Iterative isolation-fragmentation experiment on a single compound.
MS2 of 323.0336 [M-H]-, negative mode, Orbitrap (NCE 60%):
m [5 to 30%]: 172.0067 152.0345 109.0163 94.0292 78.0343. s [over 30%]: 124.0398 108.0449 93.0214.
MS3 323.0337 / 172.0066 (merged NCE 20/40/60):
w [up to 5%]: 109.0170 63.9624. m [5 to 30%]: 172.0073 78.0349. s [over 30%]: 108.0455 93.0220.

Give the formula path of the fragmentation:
C13H11N2O6S-, minus C7H5NO3 gives C6H6NO3S-
Formula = C13H12N2O6S
Smiles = COc1cncc(S(=O)(=O)Nc2ccc(C(=O)O)cc2O)c1
